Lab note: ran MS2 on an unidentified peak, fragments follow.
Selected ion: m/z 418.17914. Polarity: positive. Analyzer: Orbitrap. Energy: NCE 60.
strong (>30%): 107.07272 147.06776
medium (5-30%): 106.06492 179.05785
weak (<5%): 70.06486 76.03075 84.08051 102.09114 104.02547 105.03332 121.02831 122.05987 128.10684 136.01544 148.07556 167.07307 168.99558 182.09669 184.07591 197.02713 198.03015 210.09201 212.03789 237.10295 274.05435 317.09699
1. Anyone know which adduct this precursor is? [M+H]+
2. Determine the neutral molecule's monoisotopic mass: 417.1722
3. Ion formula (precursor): C21H28N3O4S+
4. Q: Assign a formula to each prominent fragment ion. 147.06776 C9H9NO+, 107.07272 C7H9N+, 106.06492 C7H8N+, 104.02547 C7H4O+, 102.09114 C5H12NO+
5. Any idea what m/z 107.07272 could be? C7H9N+
6. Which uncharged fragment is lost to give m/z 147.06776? C12H19N2O3S
7. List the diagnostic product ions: 105.03332 = benzoyl
8. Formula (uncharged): C21H27N3O4S
9. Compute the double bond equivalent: 10
10. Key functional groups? amide; tertiary amine; aniline nitrogen; sulfonamide; benzene ring; morpholine
11. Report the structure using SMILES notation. CC1CN(CCNC(=O)c2cccc(S(=O)(=O)N(C)c3ccccc3)c2)CCO1
